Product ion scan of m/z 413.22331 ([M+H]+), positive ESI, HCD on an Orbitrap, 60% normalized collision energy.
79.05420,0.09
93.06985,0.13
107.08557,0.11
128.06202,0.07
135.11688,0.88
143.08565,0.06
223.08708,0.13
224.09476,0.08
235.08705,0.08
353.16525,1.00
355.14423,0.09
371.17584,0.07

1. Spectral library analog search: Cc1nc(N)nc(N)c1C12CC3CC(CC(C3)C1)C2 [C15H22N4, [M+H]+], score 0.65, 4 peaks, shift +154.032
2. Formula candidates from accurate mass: C27H28N2O2 (+2.3 ppm), C19H38ClFN2S2 (+2.8 ppm), C20H38Cl2O4 (+3.2 ppm); 44 CHNOPSFCl formulas within 5 ppm
3. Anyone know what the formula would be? C27H28N2O2
4. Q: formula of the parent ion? C27H29N2O2+
5. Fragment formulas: 353.16525 C24H21N2O+, 135.11688 C10H15+, 107.08557 C8H11+, 93.06985 C7H9+, 79.05420 C6H7+
6. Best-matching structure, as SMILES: CC(C)Oc1ccc(-n2cnc3cc(C=Cc4ccc(C(C)(C)O)cc4)ccc32)cc1
7. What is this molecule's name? (E)-LHF-535
